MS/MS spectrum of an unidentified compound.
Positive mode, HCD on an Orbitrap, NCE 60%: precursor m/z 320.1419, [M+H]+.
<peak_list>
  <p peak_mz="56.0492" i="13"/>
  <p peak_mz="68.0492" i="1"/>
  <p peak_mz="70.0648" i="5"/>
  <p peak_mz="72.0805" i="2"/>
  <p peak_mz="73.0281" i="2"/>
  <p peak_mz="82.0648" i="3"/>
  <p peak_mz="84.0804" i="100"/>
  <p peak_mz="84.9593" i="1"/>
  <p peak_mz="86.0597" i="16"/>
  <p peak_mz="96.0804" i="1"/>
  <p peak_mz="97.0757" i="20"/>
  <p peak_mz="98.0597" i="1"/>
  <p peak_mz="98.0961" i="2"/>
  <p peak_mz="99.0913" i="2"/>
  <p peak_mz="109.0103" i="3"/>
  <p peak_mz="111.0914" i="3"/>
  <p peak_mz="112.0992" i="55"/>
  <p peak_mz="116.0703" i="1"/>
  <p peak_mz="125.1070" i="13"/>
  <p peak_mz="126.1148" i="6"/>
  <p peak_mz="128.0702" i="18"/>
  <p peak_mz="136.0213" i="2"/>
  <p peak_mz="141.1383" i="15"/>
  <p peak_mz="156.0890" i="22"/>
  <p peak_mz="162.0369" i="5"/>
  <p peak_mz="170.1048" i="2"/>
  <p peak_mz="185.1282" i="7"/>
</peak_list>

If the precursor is [M+H]+, then M = 320.1419 - 1.0073 = 319.1346 Da.
Filtering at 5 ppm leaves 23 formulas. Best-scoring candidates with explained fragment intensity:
C13H19F2N3O4 +0.8 ppm, 96%
C9H18FN9OS +2.3 ppm, 86%
C16H21N3O2S -2.6 ppm, 100%
C16H18FN3O3 +4.4 ppm, 96%
Fragment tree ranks C16H21N3O2S first (-2.6 ppm, RDBE 8).
Can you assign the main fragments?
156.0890 C7H12N2O2+, loss of C9H10NS
128.0702 C6H10NO2+, loss of C10H12N2S
112.0992 C6H12N2+, loss of C10H10NO2S
97.0757 C5H9N2+, loss of C11H13NO2S
84.0804 C5H10N+, loss of C11H12N2O2S
Structure: CC(c1nc2ccccc2s1)N1CCN(CCC(=O)O)CC1 (C16H21N3O2S).
